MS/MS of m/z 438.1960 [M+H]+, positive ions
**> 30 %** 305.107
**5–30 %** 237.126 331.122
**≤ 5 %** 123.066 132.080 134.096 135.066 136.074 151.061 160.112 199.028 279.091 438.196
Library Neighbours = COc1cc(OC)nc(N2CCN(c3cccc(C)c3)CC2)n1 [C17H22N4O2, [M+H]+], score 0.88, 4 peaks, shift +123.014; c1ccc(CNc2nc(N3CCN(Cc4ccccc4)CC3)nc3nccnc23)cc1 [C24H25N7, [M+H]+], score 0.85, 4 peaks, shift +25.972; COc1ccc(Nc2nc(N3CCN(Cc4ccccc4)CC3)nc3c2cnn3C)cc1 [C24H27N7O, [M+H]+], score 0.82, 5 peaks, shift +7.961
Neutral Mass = 437.1885
Formula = C23H27N5O2S
Fragments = 331.122 C16H19N4O2S+; 305.107 C14H17N4O2S+; 136.074 C6H8N4+; 134.096 C9H12N+
Groups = sulfone; aniline nitrogen; benzene ring; piperazine; pyrimidine
Smiles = Cc1cccc(N2CCN(c3ncc(S(=O)(=O)c4ccc(C)c(C)c4)c(N)n3)CC2)c1
Instrument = Orbitrap ID-X
Collision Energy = NCE 45%
